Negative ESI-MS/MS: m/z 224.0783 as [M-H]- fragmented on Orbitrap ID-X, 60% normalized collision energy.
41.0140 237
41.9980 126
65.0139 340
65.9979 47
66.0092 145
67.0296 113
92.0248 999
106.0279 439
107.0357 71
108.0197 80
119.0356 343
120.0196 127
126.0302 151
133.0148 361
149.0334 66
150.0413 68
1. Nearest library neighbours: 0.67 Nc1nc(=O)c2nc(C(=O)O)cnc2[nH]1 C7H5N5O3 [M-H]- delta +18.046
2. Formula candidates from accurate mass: C8H19NO2S2 (-0.6 ppm), C6H13F2N5S (-1.8 ppm), C8H11N5O3 (-2.7 ppm), C7H15NO7 (+3.2 ppm)
3. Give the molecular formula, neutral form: C8H11N5O3
4. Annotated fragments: 133.0148 C5HN4O-; 119.0356 C5H3N4-; 106.0279 C4H2N4-
5. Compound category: Purines and purine derivatives
6. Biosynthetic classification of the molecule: Alkaloids > Pseudoalkaloids > pteridine alkaloids
7. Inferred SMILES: Nc1nc(=O)c2ncn(COCCO)c2[nH]1
8. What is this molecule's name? acyclovir
